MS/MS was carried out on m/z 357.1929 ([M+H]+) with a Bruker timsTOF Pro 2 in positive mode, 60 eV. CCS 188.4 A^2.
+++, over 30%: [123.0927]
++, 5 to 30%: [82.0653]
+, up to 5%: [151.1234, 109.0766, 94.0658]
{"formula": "C19H24N4O3", "name": "3-(3,4-dimethoxyphenyl)-5-[1-(1,3,5-trimethyl-1H-pyrazol-4-yl)propan-2-yl]-1,2,4-oxadiazole", "smiles": "c1(CC(C)c2nc(-c3ccc(OC)c(OC)c3)no2)c(C)nn(C)c1C"}
